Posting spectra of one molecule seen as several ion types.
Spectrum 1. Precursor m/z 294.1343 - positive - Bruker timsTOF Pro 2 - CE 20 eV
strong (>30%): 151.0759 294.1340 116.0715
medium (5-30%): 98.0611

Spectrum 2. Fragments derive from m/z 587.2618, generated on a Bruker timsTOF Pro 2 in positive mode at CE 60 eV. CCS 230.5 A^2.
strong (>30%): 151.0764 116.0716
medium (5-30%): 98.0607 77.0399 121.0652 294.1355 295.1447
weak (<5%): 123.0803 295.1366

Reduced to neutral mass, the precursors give 293.1270 from 294.1343 as [M+H]+; 293.1273 from 587.2618 as [2M+H]+.
Formula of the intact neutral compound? C15H19NO5
Fragment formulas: from the [M+H]+ precursor, 151.0759 C9H11O2+, 116.0715 C5H10NO2+, 98.0611 C5H8NO+
Structure, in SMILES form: COc1cccc(OC)c1CC(=O)N1CCC(C(=O)O)C1
